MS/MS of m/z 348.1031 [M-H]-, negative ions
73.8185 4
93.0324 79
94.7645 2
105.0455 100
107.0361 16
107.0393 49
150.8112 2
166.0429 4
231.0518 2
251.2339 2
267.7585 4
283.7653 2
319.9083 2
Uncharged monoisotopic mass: 349.1096. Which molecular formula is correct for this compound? C16H19N3O4S. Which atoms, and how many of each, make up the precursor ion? C16H18N3O4S-. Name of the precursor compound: N-[1-(4-methoxybenzenesulfonyl)azetidin-3-yl]-2-methyl-1H-pyrrole-3-carboxamide. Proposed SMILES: N(C(=O)c1cc[nH]c1C)C1CN(S(=O)(=O)c2ccc(OC)cc2)C1. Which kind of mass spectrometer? Bruker timsTOF Pro 2. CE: 60 eV. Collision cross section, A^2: 194.5.
